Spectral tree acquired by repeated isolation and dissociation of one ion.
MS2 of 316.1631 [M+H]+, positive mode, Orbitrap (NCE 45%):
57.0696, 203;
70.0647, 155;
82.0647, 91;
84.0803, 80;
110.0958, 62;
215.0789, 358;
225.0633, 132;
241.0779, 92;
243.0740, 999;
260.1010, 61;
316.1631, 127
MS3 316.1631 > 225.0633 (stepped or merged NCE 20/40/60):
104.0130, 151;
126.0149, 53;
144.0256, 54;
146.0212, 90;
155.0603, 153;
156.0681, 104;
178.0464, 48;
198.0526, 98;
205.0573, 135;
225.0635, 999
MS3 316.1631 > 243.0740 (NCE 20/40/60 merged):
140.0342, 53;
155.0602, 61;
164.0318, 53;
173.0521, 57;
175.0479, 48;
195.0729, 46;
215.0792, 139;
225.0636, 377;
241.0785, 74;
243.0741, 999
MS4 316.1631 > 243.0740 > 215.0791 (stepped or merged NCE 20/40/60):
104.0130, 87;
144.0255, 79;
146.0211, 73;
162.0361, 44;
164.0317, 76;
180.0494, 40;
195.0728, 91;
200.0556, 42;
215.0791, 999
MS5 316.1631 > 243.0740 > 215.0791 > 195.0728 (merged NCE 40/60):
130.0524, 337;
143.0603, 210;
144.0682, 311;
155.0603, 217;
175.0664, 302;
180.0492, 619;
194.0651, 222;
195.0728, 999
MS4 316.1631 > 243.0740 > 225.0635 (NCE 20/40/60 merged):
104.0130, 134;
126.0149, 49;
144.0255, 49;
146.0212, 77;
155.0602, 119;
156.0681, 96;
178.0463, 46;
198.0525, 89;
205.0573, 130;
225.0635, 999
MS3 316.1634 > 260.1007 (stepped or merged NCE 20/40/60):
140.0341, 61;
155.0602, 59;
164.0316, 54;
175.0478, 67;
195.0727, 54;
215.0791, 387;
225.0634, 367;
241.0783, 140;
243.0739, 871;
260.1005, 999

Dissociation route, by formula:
C15H21F3N3O+ -(C4H13NO)-> C11H8F3N2+
C15H21F3N3O+ -(C4H11N)-> C11H10F3N2O+ -(CO)-> C10H10F3N2+ -(FH)-> C10H9F2N2+
C15H21F3N3O+ -(C4H11N)-> C11H10F3N2O+ -(H2O)-> C11H8F3N2+
C15H21F3N3O+ -(C4H8)-> C11H13F3N3O+
Formula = C15H20F3N3O
Smiles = CC(C)(C)NC(=O)C1CCN(c2cccc(C(F)(F)F)n2)C1
